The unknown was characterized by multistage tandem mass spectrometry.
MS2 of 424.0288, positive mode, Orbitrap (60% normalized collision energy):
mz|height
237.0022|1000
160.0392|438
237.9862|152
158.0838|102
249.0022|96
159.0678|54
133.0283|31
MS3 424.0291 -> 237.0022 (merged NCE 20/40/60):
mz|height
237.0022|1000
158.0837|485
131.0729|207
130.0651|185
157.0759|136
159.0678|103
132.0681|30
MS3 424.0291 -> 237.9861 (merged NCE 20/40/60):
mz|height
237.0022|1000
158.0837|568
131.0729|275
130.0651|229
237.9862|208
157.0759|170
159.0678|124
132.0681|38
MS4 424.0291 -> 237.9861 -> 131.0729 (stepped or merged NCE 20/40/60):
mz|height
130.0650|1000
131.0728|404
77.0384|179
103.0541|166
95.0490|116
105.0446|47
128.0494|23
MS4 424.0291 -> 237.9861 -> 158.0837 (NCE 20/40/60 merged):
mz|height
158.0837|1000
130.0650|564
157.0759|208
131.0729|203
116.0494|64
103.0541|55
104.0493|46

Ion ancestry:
C20H15BrN3O3+ -(C10H5NO3)-> C10H10BrN2+
Adduct: [M+H]+
Formula: C20H14BrN3O3
Smiles: c1(Br)ccc2nc(C)cc(NC(=O)CN3C(=O)c4ccccc4C3=O)c2c1
